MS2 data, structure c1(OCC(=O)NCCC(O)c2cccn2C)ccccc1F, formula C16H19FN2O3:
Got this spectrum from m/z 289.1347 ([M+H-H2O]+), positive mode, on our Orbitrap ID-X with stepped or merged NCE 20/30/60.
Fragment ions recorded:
WEAK, below 5%:
208.077 [C11H11FNO2+] 107.073 [C7H9N+]
MEDIUM, 5-30%:
289.137 148.112 79.054 [C6H7+] 42.034 [C2H4N+]
STRONG, above 30% of base peak:
120.080 [C8H10N+]
